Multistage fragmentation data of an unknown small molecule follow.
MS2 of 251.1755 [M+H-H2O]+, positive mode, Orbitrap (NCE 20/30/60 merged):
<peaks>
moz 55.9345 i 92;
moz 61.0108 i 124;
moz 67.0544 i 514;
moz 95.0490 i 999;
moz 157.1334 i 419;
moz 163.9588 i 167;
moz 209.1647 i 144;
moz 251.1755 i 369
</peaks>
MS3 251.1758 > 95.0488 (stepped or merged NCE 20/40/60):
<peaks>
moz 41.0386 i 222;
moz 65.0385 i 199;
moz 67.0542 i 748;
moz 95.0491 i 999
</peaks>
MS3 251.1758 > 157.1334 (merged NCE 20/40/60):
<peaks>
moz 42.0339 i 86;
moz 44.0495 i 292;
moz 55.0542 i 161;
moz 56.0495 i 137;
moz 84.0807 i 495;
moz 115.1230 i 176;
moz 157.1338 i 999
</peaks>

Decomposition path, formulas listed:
C14H23N2O2+ -(C8H16N2O)-> C6H7O+
C14H23N2O2+ -(C6H6O)-> C8H17N2O+
Determine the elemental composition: C14H24N2O3. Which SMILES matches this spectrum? CC(=O)N1CCC(CN(C)C(=O)C2(O)CCCC2)C1.
